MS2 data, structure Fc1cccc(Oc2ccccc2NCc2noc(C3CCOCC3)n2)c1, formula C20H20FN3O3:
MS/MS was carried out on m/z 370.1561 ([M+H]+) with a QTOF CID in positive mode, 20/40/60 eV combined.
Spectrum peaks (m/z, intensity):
216.082=100% C13H11FNO+; 259.132=30%; 109.045=28% C7H6F+; 146.072=17% C8H8N3+; 147.078=13%; 198.072=9% C13H9FN+; 130.053=9%; 120.045=8%; 258.106=7% C14H13FN3O+; 199.062=6%; 196.076=5% C13H10NO+; 168.081=4% C12H10N+
Ion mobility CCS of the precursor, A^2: 196.1
